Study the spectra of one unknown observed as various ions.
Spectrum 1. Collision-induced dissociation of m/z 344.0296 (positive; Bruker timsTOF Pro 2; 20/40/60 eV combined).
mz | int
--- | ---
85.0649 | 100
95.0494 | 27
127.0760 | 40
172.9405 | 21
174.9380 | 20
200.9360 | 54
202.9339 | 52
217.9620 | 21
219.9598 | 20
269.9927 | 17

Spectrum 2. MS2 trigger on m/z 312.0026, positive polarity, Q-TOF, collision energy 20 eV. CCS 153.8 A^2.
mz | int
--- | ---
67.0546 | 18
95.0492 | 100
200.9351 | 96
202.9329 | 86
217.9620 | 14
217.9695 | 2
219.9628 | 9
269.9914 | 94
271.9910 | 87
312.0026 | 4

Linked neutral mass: 343.0223 from 344.0296 as [M+H]+; 343.0215 from 312.0026 as [M+H-CH3OH]+
Formula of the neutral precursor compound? C14H15BrFNO3
Which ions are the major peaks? from the [M+H-CH3OH]+ precursor, 269.9914 C11H10BrFNO+, 217.9620 C7H6BrFNO+, 200.9351 C7H3BrFO+, 95.0492 C6H7O+, 67.0546 C5H7+
SMILES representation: COC(=O)CC(NC(=O)c1cc(F)ccc1Br)C1CC1
